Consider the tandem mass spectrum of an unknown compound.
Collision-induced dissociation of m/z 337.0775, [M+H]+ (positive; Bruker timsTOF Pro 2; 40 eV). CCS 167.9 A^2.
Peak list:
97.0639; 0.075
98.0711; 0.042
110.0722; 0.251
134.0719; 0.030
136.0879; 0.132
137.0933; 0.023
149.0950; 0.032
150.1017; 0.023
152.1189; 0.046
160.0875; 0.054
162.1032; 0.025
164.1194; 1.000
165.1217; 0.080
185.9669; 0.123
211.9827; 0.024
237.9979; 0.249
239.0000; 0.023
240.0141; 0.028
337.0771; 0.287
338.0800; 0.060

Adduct [M+H]+ -> M = 337.0775 - 1.0073 = 336.0702 Da
Allowing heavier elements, C13H17BrN6 fits at +1.2 ppm (RDBE 8).
Interpreting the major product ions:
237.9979 C9H9BrN3+, loss of C4H9N3
185.9669 C5H5BrN3+, loss of C8H13N3
164.1194 C9H14N3+, loss of C4H4BrN3
136.0879 C7H10N3+, loss of C6H8BrN3
110.0722 C5H8N3+, loss of C8H10BrN3
Substructure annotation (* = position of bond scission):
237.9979 *C1CCN(c2ncc(Br)cn2)CC1
164.1194 *CCC(CC*)Cc1nncn1C
110.0722 *C(*)Cc1nncn1C
This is 5-bromo-2-{4-[(4-methyl-4H-1,2,4-triazol-3-yl)methyl]piperidin-1-yl}pyrimidine (C13H17BrN6): Cn1cnnc1CC1CCN(c2ncc(Br)cn2)CC1
